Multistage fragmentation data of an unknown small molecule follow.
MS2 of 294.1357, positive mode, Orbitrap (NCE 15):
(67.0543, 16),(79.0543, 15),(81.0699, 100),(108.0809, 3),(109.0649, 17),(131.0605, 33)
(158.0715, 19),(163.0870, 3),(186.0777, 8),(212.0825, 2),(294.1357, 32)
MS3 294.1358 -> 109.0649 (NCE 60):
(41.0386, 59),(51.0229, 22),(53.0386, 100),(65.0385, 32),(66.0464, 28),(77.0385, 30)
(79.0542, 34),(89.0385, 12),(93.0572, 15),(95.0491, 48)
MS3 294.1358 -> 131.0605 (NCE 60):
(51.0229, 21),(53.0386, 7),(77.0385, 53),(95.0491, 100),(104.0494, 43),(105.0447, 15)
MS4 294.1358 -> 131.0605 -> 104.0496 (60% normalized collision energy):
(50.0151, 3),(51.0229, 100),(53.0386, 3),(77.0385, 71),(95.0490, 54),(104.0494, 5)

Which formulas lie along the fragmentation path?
C16H16N5O+ -(C8H9N3O)-> C8H7N2+ -(CHN)-> C7H6N+
In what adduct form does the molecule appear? [M+H]+
Which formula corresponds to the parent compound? C16H15N5O
Structure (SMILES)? n1oc(C2CC3(CC3)C2)nc1-c1n[nH]nc1-c1ccccc1
